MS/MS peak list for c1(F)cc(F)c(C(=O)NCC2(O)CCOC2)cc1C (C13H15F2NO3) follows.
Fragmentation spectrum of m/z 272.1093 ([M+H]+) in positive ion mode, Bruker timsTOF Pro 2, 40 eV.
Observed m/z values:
155.0312 100 C8H5F2O+
127.0362 23 C7H5F2+
101.0202 2
83.0498 18 C5H7O+
Collision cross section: 156.3
